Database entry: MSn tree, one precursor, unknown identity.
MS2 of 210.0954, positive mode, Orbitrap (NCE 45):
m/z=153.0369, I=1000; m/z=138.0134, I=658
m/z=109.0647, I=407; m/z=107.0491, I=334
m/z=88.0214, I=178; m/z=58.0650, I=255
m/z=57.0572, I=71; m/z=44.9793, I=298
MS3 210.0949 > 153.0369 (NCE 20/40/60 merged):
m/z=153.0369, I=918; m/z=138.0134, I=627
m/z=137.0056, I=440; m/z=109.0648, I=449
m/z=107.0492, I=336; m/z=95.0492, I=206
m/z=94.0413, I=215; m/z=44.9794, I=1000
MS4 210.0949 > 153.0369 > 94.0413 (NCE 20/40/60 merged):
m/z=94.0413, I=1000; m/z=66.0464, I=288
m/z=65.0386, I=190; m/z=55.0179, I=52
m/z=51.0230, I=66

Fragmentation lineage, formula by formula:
C11H16NOS+ -(C3H7N)-> C8H9OS+ -(C2H3S)-> C6H6O+
{"adduct": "[M+H]+", "formula": "C11H15NOS", "smiles": "COc1ccc2c(c1)CN(C)CCS2"}
